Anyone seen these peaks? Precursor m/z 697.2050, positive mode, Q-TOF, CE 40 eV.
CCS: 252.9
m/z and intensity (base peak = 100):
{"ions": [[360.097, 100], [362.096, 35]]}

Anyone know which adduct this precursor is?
[2M+Na]+
Which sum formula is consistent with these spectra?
C17H20ClNO4
SMILES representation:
O=C(O)C1CC(C(=O)Nc2cc(Cl)ccc2OC2CCCC2)C1
